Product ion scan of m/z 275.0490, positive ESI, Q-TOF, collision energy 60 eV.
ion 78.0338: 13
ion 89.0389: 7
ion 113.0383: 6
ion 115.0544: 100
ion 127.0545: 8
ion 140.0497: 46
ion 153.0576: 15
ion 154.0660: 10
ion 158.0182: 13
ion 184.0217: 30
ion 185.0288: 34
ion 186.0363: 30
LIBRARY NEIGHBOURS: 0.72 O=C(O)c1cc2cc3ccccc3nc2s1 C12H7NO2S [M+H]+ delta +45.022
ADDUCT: [M+H]+
NEUTRAL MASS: 274.0412
FORMULA: C13H10N2O3S
FRAGMENTS: 186.0363 C11H8NS+, 184.0217 C11H6NS+, 89.0389 C7H5+, 78.0338 C5H4N+
RDBE: 10
GROUPS: carboxylic acid, amide, benzene ring, pyridine
SMILES: NC(=O)c1cccnc1Sc1ccc(C(=O)O)cc1
